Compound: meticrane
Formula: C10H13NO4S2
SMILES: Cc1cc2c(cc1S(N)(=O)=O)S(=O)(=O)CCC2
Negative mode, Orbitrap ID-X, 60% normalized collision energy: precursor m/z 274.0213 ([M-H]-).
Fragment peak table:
#Ion m/z  rel. int.  ion
63.9619  24.6  O2S-
77.9650  75.5  NO2S-
78.9728  23.4  HNO2S-
79.9807  33.1  H2NO2S-
118.0658  100.0
134.0607  25.0
136.0763  29.3
182.0277  20.1  C8H8NO2S-
